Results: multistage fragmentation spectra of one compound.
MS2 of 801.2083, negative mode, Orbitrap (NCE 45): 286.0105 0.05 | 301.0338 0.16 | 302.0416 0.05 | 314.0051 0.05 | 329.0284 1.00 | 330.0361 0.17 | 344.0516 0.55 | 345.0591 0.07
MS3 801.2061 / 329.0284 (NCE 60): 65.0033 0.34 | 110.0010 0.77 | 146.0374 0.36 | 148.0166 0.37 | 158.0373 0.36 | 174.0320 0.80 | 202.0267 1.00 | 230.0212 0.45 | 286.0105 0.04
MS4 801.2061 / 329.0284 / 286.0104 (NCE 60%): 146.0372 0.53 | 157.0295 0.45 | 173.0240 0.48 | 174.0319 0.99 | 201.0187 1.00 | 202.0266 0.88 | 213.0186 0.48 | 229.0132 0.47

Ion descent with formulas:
C34H41O22-, minus C18H32O14 gives C16H9O8-, minus C2H3O gives C14H6O7-
Question: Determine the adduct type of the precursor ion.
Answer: [M-H]-
Question: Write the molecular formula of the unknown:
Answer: C34H42O22
Question: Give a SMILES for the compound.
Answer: COc1cc(-c2oc3cc(O)c(OC)c(O)c3c(=O)c2OC2OC(COC3OC(CO)C(O)C(O)C3O)C(O)C(O)C2OC2OCC(O)(CO)C2O)ccc1O
Question: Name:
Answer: 3-O-[b-D-Apiofuranosyl-(1-2)-[b-D-glucopyranosyl-(
Question: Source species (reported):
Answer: Spinacia oleracea
